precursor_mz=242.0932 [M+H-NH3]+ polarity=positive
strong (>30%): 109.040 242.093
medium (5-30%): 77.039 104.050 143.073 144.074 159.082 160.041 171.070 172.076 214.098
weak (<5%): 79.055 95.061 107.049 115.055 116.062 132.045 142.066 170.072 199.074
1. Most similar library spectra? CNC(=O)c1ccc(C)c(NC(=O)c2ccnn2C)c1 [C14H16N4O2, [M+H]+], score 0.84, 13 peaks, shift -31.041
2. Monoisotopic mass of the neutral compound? 258.1117
3. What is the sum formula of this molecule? C13H14N4O2
4. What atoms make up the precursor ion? C13H12N3O2+
5. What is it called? N-(5-carbamoyl-2-methylphenyl)-1-methyl-1H-pyrazole-5-carboxamide
6. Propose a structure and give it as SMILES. c1cc(C(N)=O)cc(NC(=O)c2ccnn2C)c1C
7. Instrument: Bruker timsTOF Pro 2
8. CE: 20/40/60 eV combined
9. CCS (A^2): 154.1
